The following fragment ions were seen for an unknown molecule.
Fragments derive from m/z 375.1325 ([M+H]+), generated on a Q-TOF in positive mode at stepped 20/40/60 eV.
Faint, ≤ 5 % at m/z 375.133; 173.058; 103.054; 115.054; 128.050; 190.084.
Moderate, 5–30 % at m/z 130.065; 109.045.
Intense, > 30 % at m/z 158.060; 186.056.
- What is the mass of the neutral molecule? 374.1242
- What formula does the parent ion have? C20H18F3N2O2+
- List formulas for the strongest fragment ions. 186.056 C11H8NO2+, 158.060 C10H8NO+, 130.065 C9H8N+
- Label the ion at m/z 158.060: C10H8NO+
- Neutral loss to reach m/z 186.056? C9H10F3N
- What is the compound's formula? C20H17F3N2O2
- From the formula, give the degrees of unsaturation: 12
- Structural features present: amide, benzene ring, pyridine, trifluoromethyl
- Proposed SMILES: O=C(Cc1cc2ccccc2[nH]c1=O)NC(CC(F)(F)F)c1ccccc1
